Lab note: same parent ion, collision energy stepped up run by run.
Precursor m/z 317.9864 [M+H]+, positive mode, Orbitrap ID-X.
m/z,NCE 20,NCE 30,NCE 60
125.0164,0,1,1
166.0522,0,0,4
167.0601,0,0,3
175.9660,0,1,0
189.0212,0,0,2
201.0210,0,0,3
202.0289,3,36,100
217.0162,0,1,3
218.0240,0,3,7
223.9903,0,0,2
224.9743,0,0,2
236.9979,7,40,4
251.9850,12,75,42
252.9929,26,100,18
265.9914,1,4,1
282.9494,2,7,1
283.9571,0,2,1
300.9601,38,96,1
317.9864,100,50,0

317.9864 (C11H10Cl2N3O2S+) rules the low-energy spectrum, and 202.0289 (C11H7ClN2+) rules the high-energy one.
Molecular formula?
C11H9Cl2N3O2S
Structure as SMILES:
NS(=O)(=O)c1cccnc1Nc1cccc(Cl)c1Cl
What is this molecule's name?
2-(2,3-dichloroanilino)-3-pyridinesulfonamide
